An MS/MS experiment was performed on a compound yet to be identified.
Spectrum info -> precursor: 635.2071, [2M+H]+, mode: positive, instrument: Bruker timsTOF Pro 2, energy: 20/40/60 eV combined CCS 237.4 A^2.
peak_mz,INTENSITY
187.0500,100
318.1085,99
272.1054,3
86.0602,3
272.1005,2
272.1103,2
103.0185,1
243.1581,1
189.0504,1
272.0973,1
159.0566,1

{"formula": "C15H15N3O5", "smiles": "Cc1noc(-c2ccc(C(=O)N3CCOC(C(=O)O)C3)cc2)n1", "name": "4-[4-(3-methyl-1,2,4-oxadiazol-5-yl)benzoyl]morpholine-2-carboxylic acid"}
